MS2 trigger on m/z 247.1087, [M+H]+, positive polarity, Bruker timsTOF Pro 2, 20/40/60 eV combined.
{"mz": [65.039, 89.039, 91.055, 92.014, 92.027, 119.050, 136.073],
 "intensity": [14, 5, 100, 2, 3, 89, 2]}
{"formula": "C13H14N2O3", "name": "N-(2,6-dioxopiperidin-3-yl)-3-methylbenzamide", "smiles": "C1(=O)CCC(NC(=O)c2cccc(C)c2)C(=O)N1"}
